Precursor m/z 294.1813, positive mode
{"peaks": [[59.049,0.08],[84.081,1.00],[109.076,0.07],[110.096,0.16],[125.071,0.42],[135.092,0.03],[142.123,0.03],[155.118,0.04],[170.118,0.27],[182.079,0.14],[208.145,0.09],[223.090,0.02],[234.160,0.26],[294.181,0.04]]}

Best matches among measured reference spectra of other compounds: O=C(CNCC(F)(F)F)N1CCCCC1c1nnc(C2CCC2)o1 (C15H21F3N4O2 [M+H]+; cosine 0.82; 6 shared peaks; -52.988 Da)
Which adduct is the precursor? [M+H]+
What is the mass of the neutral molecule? 293.1739
Formula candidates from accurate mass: C15H23N3O3 (+0.3 ppm), C13H25F2N3S (+1.0 ppm), C10H24ClN7O (+3.2 ppm); 6 CHNOPSFCl formulas within 5 ppm
Anyone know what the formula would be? C15H23N3O3
Formula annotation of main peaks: 234.160 C13H20N3O+, 208.145 C11H18N3O+, 170.118 C9H16NO2+, 125.071 C6H9N2O+, 110.096 C7H12N+, 109.076 C6H9N2+, 84.081 C5H10N+, 59.049 C3H7O+
Which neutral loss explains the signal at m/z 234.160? C2H4O2
Proposed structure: COC(C)C(=O)N1CCCCC1c1nnc(C2CCC2)o1
Which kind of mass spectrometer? Orbitrap ID-X
Collision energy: 20% (normalized)
